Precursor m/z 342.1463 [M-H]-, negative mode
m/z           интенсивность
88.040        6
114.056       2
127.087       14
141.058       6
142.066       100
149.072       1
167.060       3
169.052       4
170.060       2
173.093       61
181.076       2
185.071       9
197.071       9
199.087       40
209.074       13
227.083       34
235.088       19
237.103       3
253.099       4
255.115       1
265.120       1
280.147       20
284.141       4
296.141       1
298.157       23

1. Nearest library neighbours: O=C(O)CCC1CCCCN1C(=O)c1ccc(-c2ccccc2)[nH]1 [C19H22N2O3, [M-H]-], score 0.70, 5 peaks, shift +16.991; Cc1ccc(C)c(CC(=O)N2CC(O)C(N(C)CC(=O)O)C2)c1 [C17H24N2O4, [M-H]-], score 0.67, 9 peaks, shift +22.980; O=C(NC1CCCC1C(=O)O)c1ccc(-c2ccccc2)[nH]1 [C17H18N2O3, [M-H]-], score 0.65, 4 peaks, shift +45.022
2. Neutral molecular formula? C18H21N3O4
3. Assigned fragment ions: 298.157 C17H20N3O2-; 227.083 C13H11N2O2-; 199.087 C12H11N2O-; 173.093 C7H13N2O3-; 142.066 C10H8N-
4. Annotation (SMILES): N(C)(CC(=O)O)C1CN(C(=O)c2ccc(-c3ccccc3)[nH]2)CC1O
5. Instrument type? Bruker timsTOF Pro 2
6. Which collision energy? 40 eV
7. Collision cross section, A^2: 189.4
